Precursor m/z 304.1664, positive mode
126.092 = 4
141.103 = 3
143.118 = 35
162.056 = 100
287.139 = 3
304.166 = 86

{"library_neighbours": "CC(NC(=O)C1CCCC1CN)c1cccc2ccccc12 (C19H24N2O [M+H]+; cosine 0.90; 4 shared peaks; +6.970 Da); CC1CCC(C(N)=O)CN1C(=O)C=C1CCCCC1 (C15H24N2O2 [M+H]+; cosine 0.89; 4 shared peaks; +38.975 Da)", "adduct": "[M+H]+", "formula": "C16H21N3O3", "precursor_ion": "C16H22N3O3+", "smiles": "Cc1oc(-c2ccco2)nc1CN1CC(C(N)=O)CCC1C", "name": "1-{[2-(furan-2-yl)-5-methyl-1,3-oxazol-4-yl]methyl}-6-methylpiperidine-3-carboxamide", "instrument": "Bruker timsTOF Pro 2", "collision_energy": "20 eV", "ccs": "172.2"}
